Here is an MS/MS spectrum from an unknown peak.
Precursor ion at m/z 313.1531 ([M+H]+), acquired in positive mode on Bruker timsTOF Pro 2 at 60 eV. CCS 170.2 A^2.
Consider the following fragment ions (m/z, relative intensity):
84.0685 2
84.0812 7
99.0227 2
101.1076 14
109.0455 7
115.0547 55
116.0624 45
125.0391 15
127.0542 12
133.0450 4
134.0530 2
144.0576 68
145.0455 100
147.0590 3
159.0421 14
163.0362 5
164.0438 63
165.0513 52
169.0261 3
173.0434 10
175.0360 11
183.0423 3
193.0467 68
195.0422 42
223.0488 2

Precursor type [M+H]+; M(neutral) = 313.1531 - 1.0073 = 312.1458 Da.
Candidates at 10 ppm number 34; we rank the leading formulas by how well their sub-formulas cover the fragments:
C16H19F3N2O +2.8 ppm, 93%
C19H18F2N2 +6.5 ppm, 65%
C11H17FN8O2 -0.1 ppm, 64%
C11H25N2O6P +2.6 ppm, 63%
The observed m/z 144.0576 matches C10H8O+, which is contained in C16H19F3N2O and absent from C19H18F2N2.
The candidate C16H19F3N2O wins on explained fragment intensity; error +2.8 ppm, RDBE 7.
Fragments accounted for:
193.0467 C11H7F2O+, loss of C5H13FN2
165.0513 C10H7F2+, loss of C6H13FN2O
164.0438 C10H6F2+, loss of C6H14FN2O
144.0576 C10H8O+, loss of C6H12F3N2
115.0547 C9H7+, loss of C7H13F3N2O
Rough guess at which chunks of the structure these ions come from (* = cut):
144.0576 *C(=O)C1CC1c1ccccc1*
115.0547 *c1ccccc1C1CC1*
All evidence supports C16H19F3N2O with the connectivity CC1CNCCN1C(=O)C1CC1c1ccccc1C(F)(F)F.
